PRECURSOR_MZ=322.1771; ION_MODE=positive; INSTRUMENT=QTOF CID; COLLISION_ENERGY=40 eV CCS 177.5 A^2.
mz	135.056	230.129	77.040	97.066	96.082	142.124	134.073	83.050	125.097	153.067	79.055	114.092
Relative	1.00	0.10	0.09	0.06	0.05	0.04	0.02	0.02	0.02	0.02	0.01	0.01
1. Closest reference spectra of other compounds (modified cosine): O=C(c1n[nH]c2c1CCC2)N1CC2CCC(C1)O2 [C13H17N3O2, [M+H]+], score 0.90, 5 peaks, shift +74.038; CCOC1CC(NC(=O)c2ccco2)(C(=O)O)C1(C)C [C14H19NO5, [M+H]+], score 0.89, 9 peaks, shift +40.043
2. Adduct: [M+H]+
3. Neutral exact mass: 321.1689
4. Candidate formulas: C13H24FN3O5 (-0.5 ppm), C16H23N3O4 (+3.0 ppm), C14H25F2N3OS (+3.7 ppm), C16H23F4NO (-5.5 ppm), C10H24N7O3P (+6.2 ppm); 27 CHNOPSFCl formulas within 10 ppm
5. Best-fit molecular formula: C16H23N3O4
6. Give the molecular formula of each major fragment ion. 230.129 C13H16N3O+; 142.124 C8H16NO+; 135.056 C7H7N2O+; 97.066 C6H9O+; 96.082 C6H10N+; 77.040 C6H5+
7. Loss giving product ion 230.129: C3H8O3
8. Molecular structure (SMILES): CCOC1CC(NC(=O)c2cc(C3CC3)[nH]n2)(C(=O)O)C1(C)C
